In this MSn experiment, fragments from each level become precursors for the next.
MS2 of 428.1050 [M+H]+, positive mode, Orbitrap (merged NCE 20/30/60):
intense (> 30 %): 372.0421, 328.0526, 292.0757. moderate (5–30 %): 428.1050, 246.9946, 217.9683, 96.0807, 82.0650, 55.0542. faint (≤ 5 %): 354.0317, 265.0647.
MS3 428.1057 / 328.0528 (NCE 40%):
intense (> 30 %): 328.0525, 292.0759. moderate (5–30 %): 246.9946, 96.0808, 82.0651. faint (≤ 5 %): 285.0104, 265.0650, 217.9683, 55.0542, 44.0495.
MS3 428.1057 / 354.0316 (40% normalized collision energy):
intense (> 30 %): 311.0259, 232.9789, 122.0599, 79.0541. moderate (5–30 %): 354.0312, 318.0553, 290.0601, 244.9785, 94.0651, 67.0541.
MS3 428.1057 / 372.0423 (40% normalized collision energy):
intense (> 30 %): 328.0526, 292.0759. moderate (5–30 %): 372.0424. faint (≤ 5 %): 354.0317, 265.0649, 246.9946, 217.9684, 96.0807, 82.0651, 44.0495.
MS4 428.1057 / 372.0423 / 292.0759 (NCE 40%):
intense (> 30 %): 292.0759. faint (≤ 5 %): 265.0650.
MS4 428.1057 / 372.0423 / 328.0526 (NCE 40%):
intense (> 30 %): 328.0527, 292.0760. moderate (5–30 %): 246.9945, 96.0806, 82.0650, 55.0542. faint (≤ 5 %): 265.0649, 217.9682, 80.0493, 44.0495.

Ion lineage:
C18H21Cl2FN5O2+, minus C5H8O2 gives C13H13Cl2FN5+
C18H21Cl2FN5O2+, minus C4H10O gives C14H11Cl2FN5O+
C18H21Cl2FN5O2+, minus C4H8 gives C14H13Cl2FN5O2+, minus CHClO2 gives C13H12ClFN5+
C18H21Cl2FN5O2+, minus C4H8 gives C14H13Cl2FN5O2+, minus CO2 gives C13H13Cl2FN5+
{"formula": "C18H20Cl2FN5O2", "name": "TERT-BUTYL 3-(2,7-DICHLORO-8-FLUOROPYRIDO[4,3-D]PYRIMIDIN-4-YL)-3,8-DIAZABICYCLO[3.2.1]OCTANE-8-CARBOXYLATE", "smiles": "CC(C)(C)OC(=O)N1C2CCC1CN(c1nc(Cl)nc3c(F)c(Cl)ncc13)C2"}
